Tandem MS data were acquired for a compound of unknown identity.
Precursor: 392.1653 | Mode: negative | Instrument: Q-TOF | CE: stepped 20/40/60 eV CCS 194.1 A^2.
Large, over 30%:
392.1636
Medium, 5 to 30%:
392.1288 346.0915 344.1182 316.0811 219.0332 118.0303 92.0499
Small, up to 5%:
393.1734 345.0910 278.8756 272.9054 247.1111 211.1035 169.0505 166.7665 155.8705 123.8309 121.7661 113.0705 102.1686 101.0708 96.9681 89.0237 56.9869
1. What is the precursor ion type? [M-H]-
2. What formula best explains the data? C19H27N3O4S
3. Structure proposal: CC(=O)Nc1ccc(S(=O)(=O)NCC(=O)N2CCC3CCCCC3C2)cc1
